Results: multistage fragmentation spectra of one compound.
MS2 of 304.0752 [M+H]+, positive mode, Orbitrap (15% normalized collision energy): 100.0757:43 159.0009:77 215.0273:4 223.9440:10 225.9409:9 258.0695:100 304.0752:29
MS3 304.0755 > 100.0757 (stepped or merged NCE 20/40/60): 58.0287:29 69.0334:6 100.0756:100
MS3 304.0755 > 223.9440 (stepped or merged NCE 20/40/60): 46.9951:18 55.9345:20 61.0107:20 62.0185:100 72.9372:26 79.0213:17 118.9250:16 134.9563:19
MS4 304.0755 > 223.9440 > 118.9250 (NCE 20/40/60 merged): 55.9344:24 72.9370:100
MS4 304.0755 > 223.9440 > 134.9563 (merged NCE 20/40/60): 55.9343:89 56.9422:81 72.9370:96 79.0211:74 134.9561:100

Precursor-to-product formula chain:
C13H16ClFNO4+ -(C8H6ClFO3)-> C5H10NO+
Formula: C13H15ClFNO4
Smiles: c1cc(OCC(=O)N(C)CCCC(=O)O)c(Cl)cc1F
